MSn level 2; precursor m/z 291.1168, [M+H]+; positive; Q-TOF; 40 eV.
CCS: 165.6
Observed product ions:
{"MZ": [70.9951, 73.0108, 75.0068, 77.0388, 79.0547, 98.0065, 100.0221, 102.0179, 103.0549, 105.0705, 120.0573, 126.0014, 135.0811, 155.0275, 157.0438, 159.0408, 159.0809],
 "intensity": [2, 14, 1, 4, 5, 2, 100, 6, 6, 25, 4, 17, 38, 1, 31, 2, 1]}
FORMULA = C15H18N2O2S
SMILES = COc1ccccc1C(C)N(C)C(=O)c1scnc1C
